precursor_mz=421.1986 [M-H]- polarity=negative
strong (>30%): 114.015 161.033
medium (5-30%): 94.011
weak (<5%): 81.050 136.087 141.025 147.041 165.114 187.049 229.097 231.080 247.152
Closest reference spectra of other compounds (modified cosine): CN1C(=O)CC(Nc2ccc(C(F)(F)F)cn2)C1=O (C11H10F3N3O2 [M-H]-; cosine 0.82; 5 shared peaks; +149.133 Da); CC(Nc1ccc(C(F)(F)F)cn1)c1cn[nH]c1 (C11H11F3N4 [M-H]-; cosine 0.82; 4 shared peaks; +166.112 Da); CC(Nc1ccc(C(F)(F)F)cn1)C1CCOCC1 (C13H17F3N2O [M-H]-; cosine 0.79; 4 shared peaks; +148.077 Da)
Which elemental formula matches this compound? C20H25F3N6O
Predicted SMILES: O=C(NCc1nnc2n1CCCCC2)C1CCN(c2ccc(C(F)(F)F)cn2)CC1
MS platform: Bruker timsTOF Pro 2
CE: 60 eV
CCS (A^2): 206.0
